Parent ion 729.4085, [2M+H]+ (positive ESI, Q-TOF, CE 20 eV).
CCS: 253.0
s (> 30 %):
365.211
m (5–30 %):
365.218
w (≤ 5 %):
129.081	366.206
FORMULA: C20H24N6O
